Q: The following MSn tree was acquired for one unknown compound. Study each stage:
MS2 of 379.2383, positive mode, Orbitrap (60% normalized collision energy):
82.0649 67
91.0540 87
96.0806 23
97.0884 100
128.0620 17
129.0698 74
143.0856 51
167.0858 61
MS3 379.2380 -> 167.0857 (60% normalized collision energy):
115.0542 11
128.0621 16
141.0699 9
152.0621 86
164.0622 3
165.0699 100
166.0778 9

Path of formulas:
C24H31N2O2+ -(C11H20N2O2)-> C13H11+
What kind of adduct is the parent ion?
[M+H]+
Which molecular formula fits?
C24H30N2O2
Class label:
Benzene and substituted derivatives / Diphenylmethanes
Enter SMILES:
CCN1CC(CCN2CCOCC2)C(c2ccccc2)(c2ccccc2)C1=O
What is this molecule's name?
doxapram
